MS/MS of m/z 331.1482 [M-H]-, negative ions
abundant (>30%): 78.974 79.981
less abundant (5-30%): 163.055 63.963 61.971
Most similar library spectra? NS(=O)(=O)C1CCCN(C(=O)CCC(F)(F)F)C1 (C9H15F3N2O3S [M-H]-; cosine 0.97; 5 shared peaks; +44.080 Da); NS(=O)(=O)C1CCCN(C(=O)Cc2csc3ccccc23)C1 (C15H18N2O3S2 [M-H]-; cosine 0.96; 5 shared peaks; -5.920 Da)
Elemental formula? C18H24N2O2S
What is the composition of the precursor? C18H23N2O2S-
Predicted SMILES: CCc1ccc2ccccc2c1CN1CCC(S(N)(=O)=O)CC1
MS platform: Bruker timsTOF Pro 2
Energy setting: 60 eV
Collision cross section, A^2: 188.5
